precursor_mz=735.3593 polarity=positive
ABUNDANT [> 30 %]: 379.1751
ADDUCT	[2M+Na]+
NEUTRAL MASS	356.1848
FORMULA	C19H24N4O3
FRAGMENTS	379.1751 C19H24N4NaO3+
INSTRUMENT	Bruker timsTOF Pro 2
COLLISION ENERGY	60 eV
CCS	265.2
